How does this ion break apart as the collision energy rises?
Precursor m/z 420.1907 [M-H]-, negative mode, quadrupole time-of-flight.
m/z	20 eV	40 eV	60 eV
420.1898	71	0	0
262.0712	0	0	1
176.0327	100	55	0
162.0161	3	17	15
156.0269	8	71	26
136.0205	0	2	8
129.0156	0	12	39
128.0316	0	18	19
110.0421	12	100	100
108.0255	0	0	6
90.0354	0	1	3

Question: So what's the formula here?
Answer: C22H26F3N3O2
Question: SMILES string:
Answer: C(C(=O)NCc1ccccc1CN1CCCC(C)C1)n1cc(C(F)(F)F)ccc1=O
